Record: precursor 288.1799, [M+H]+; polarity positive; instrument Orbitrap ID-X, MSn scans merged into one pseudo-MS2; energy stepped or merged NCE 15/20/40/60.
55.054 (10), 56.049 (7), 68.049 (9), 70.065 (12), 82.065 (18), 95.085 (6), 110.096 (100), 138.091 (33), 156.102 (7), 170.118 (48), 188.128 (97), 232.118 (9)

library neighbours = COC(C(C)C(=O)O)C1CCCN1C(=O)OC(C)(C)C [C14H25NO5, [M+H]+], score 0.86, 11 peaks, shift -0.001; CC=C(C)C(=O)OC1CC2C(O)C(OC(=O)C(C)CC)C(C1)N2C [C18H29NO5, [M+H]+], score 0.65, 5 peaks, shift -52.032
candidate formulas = C14H25NO5 (-2.3 ppm), C10H21F4N5 (-2.4 ppm), C15H26FNOS (+2.5 ppm)
formula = C14H25NO5
neutral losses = C5H8O2 (a Boc group, as isobutene + CO2) to 188.128
diagnostic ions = 70.065 = pyrrolinium (proline/pyrrolidine immonium)
rdbe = 3
name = N-Boc-dolaproine-methyl
smiles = COC(=O)C(C)C(O)C1CCCN1C(=O)OC(C)(C)C
